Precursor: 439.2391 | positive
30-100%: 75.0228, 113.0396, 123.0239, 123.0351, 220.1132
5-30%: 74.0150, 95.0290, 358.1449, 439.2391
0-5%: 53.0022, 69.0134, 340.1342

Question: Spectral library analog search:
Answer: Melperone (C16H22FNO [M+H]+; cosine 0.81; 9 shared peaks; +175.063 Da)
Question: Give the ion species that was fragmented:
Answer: [M+H]+
Question: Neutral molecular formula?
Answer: C26H31FN2O3
Question: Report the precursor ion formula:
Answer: C26H32FN2O3+
Question: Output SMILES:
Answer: CC1CCN(C(=O)c2ccc(OCC3CCCN(C(=O)c4ccccc4F)C3)cc2)CC1
Question: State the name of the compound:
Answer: 1-(2-FLUOROBENZOYL)-3-{[4-(4-METHYLPIPERIDINE-1-CARBONYL)PHENOXY]METHYL}PIPERIDINE
Question: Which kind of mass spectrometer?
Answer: Orbitrap ID-X, MSn scans merged into one pseudo-MS2
Question: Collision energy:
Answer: merged NCE 20/30/40/60
